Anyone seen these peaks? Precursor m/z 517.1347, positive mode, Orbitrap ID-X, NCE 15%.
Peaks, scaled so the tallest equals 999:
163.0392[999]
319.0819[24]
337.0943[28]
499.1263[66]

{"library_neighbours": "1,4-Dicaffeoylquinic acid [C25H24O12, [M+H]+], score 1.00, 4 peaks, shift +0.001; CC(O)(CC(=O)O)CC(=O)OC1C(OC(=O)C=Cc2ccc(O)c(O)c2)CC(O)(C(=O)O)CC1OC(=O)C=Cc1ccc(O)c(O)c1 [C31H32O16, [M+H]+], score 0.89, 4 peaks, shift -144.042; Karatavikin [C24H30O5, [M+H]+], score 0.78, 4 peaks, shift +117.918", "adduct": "[M+H]+", "neutral_mass": "516.1268", "formula": "C25H24O12", "diagnostic_ions": "163.0392 = caffeoyl acylium", "np_class": "Shikimates and Phenylpropanoids > Phenylpropanoids (C6-C3) > Cinnamic acids and derivatives", "groups": "carboxylic acid; ester; phenol; alcohol; benzene ring", "smiles": "C(=O)(O)C1(O)CC(O)C(OC(=O)C=Cc2ccc(O)c(O)c2)C(OC(=O)C=Cc2ccc(O)c(O)c2)C1", "reported_from": "Ipomoea batatas, Cynara cardunculus and others"}
